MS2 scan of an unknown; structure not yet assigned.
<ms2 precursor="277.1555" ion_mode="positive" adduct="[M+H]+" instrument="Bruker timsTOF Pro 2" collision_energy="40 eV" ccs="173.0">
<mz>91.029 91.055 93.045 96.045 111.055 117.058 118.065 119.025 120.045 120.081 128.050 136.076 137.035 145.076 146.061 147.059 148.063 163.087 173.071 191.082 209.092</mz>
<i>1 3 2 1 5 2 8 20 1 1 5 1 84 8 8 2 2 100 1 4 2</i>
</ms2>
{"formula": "C15H20N2O3", "smiles": "O=C(Nc1ccc(OC2CCCC2)nc1)C(O)C1CC1"}
